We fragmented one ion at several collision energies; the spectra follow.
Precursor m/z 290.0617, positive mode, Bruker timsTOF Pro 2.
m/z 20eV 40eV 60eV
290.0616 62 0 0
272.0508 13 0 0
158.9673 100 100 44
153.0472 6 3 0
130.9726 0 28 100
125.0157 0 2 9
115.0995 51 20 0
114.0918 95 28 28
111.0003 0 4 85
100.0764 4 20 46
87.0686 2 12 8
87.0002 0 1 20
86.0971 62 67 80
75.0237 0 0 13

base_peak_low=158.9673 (C6H4ClOS+); base_peak_high=130.9726 (C5H4ClS+)
Which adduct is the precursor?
[M+H]+
Formula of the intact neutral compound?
C12H16ClNO3S
SMILES:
CCNC(=O)C(C)(C)S(=O)(=O)c1ccc(Cl)cc1
